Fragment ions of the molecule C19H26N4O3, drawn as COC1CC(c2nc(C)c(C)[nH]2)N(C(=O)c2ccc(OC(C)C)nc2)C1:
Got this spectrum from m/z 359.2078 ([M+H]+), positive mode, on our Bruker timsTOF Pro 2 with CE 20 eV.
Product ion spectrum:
Mass  Intensity %  ion
147.0922  100  C9H11N2+
164.0712  7  C9H10NO2+
317.1616  3  C16H21N4O3+
327.1829  15  C18H23N4O2+
359.2092  100  C19H27N4O3+
